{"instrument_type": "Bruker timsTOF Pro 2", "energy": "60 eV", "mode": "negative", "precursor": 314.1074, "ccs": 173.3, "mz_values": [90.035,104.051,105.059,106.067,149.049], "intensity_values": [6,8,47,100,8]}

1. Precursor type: [M-H]-
2. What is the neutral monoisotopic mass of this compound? 315.1140
3. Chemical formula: C14H21NO5S
4. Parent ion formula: C14H20NO5S-
5. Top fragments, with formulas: 149.049 C8H7NO2-; 106.067 C7H8N-; 105.059 C7H7N-
6. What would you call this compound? 4-(2-methoxy-3-methylbutanesulfonamido)-2-methylbenzoic acid
7. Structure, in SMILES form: COC(CS(=O)(=O)Nc1ccc(C(=O)O)c(C)c1)C(C)C
